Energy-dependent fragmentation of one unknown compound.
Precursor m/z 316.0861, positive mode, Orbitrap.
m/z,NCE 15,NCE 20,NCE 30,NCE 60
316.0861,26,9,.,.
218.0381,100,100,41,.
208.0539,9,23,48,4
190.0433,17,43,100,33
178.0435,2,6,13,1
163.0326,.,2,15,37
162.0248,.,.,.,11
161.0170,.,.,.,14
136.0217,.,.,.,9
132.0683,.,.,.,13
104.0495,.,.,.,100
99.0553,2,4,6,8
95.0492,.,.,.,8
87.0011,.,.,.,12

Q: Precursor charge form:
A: [M+H]+
Q: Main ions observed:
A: 218.0381 C10H8N3OS+, 190.0433 C9H8N3S+, 178.0435 C8H8N3S+, 161.0170 C8H5N2S+
Q: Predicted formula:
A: C14H13N5O2S
Q: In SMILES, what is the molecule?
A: Cc1cc(NC(=O)CSc2ncnn2-c2ccccc2)no1
